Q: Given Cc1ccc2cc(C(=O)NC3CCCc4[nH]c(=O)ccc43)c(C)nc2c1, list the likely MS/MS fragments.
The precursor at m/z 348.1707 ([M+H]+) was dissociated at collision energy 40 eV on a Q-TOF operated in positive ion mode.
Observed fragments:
1) 129.069 25
2) 148.074 128 C9H10NO+
3) 156.081 475 C11H10N+
4) 184.076 830 C12H10NO+
5) 186.092 23 C12H12NO+
6) 201.103 1000 C12H13N2O+
